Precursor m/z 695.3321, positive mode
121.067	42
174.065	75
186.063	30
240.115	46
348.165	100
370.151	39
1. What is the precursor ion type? [2M+H]+
2. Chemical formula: C21H21N3O2
3. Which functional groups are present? amide, methoxy, benzene ring, pyrrolidine
4. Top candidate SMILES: C(c1ccccc1OC)C1CCCN1C(=O)c1cnc2ccccc2n1
5. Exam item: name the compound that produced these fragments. 2-{2-[(2-methoxyphenyl)methyl]pyrrolidine-1-carbonyl}quinoxaline
6. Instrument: Bruker timsTOF Pro 2
7. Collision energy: 40 eV
8. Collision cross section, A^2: 244.6
